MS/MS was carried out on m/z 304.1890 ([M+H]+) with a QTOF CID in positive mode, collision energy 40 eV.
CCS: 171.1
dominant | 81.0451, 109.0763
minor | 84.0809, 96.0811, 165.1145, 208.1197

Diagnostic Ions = 84.0809 = tetrahydropyridinium (piperidine type)
Formula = C14H21N7O
Name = 1-{1-[(1-ethyl-1H-pyrazol-5-yl)methyl]piperidin-3-yl}-1H-1,2,4-triazole-3-carboxamide
Smiles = C(c1ccnn1CC)N1CCCC(n2cnc(C(N)=O)n2)C1
